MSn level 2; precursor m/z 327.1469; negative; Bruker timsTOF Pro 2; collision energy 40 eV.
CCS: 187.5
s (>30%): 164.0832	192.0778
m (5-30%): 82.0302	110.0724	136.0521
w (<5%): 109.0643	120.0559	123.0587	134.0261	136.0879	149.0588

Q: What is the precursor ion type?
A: [M-H]-
Q: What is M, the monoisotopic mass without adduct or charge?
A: 328.1535
Q: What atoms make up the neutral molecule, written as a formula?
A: C17H20N4O3
Q: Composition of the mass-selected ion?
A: C17H19N4O3-
Q: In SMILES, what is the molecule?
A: COc1ccc(N2CC(C(=O)Nc3c(C)n[nH]c3C)CC2=O)cc1
